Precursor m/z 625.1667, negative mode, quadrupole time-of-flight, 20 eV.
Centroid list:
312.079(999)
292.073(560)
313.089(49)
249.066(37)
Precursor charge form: [2M-H]-
Determine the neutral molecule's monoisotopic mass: 313.0863
Which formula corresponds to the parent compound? C16H12FN3O3
Which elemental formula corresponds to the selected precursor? C32H23F2N6O6-
RDB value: 12
Any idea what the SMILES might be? O=C(Cc1n[nH]c2ccccc12)Nc1cc(C(=O)O)ccc1F
So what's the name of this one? 4-fluoro-3-[2-(1H-indazol-3-yl)acetamido]benzoic acid
